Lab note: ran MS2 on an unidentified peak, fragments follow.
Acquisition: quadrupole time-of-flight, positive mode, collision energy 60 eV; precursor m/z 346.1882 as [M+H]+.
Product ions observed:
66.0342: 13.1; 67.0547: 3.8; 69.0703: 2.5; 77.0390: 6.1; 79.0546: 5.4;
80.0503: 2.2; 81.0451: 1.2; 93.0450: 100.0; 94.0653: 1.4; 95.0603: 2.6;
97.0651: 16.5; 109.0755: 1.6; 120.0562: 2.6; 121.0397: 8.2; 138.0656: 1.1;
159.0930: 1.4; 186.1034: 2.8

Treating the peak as [M+H]+ leaves a neutral of 346.1882 - 1.0073 = 345.1809 Da.
36 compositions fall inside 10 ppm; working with C17H23N5O3 (+2.4 ppm; RDBE 9).
Which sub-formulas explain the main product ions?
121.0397 C6H5N2O+, loss of C11H19N3O2
97.0651 C6H9O+, loss of C11H15N5O2
93.0450 C5H5N2+, loss of C12H19N3O3
79.0546 C6H7+, loss of C11H17N5O3
77.0390 C6H5+, loss of C11H19N5O3
ID: Cc1cnc(C(=O)NC(c2nc(C(C)C)no2)C2CCOCC2)cn1  FORMULA: C17H23N5O3
